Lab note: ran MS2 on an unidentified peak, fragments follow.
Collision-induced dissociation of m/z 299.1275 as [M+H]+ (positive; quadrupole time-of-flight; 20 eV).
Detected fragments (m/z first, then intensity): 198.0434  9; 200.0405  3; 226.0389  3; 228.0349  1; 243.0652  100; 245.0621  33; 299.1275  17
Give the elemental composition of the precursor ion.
C13H20ClN4O2+
Determine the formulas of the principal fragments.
243.0652 C9H12ClN4O2+; 226.0389 C9H9ClN3O2+; 198.0434 C8H9ClN3O+
What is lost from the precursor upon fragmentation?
C4H8 (butene) to 243.0652
Formula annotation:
C13H19ClN4O2
Structure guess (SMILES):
CC(C)(C)NC(=O)c1nc(N2CCOCC2)ncc1Cl
What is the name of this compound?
N-tert-butyl-5-chloro-2-(morpholin-4-yl)pyrimidine-4-carboxamide
